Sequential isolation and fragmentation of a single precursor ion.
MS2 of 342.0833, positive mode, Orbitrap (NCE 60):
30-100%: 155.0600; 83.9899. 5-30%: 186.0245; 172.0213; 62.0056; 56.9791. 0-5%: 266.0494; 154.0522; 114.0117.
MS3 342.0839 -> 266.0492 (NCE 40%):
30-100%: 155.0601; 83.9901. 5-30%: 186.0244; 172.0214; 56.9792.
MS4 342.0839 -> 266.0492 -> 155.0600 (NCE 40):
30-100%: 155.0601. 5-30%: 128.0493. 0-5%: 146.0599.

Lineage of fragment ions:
C16H16N5S2+ -(C3H8S)-> C13H8N5S+
adduct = [M+H]+
formula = C16H15N5S2
smiles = c12cccnc1c(-c1nn3c(CSC(C)C)nnc3s1)ccc2
